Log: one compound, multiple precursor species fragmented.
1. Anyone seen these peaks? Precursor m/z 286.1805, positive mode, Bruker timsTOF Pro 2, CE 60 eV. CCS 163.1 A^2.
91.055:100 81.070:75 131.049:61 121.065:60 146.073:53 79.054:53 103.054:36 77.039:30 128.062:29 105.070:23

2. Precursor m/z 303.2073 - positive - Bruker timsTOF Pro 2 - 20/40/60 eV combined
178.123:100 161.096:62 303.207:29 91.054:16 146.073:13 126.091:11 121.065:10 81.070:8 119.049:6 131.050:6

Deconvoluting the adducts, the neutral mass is 302.1998 from 286.1805 as [M+H-NH3]+, 302.2000 from 303.2073 as [M+H]+.
Q: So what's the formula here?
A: C18H26N2O2
Q: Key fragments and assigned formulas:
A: from the [M+H-NH3]+ precursor, 146.073 C10H10O+, 131.049 C9H7O+, 121.065 C8H9O+, 91.055 C7H7+, 81.070 C6H9+
Q: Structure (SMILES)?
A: C1CCC(N)CC1C(=O)N1CCCC1c1ccccc1OC
